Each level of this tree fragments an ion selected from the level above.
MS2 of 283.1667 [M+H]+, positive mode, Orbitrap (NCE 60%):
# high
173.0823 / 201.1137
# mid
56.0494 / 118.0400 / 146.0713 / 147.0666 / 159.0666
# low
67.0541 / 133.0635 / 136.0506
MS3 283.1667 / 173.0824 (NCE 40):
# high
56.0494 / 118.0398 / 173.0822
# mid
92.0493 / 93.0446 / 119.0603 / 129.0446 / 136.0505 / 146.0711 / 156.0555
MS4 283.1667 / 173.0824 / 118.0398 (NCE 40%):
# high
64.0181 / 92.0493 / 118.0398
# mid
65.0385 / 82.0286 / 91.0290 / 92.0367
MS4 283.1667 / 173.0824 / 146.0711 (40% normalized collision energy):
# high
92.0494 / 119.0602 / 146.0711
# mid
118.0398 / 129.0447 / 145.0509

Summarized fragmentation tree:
C15H19N6+, minus C6H10N2 gives C9H9N4+, minus C3H5N gives C6H4N3+
C15H19N6+, minus C6H10N2 gives C9H9N4+, minus CHN gives C8H8N3+
{"formula": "C15H18N6", "smiles": "n1(C2CCCN(c3ncnc4[nH]ccc34)C2)cc(C)cn1"}
